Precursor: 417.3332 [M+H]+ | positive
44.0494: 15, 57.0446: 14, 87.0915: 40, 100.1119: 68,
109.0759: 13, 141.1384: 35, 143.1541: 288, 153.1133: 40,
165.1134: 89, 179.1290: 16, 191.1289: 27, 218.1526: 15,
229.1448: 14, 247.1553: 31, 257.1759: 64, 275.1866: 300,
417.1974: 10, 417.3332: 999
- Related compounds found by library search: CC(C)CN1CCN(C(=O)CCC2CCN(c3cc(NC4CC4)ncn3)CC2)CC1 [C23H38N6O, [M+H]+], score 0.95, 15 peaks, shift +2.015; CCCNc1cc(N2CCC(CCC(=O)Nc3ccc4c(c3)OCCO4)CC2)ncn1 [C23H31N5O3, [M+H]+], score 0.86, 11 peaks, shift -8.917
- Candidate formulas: C23H48N2S2 (+0.1 ppm), C23H40N6O (-1.0 ppm), C18H40F4N6 (+2.1 ppm); 8 CHNOPSFCl formulas within 5 ppm
- What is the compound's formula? C23H40N6O
- Product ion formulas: 275.1866 C15H23N4O+; 257.1759 C15H21N4+; 165.1134 C8H13N4+; 143.1541 C8H19N2+; 100.1119 C6H14N+
- Which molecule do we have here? 1-(4-BUTYLPIPERAZIN-1-YL)-3-{1-[6-(PROPYLAMINO)PYRIMIDIN-4-YL]PIPERIDIN-4-YL}PROPAN-1-ONE
- SMILES: C(C)CNc1cc(N2CCC(CCC(=O)N3CCN(CCCC)CC3)CC2)ncn1
- MS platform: Orbitrap ID-X
- Which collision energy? stepped or merged NCE 20/60
